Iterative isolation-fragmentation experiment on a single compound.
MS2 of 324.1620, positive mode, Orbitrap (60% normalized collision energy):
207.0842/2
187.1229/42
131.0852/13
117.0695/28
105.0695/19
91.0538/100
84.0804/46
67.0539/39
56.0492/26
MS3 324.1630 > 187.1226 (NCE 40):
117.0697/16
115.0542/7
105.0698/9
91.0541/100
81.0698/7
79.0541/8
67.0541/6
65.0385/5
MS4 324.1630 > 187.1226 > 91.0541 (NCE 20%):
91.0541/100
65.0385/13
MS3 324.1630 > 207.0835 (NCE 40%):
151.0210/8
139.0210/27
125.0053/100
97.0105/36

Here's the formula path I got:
C17H26NO3S+ -(C5H11NO2)-> C12H15OS+
ADDUCT: [M+H]+
FORMULA: C17H25NO3S
SMILES: C1CCCCC1c1ccc(S(=O)(=O)NCC2CCCO2)cc1
NAME: 4-cyclohexyl-N-(tetrahydro-2-furanylmethyl)benzenesulfonamide
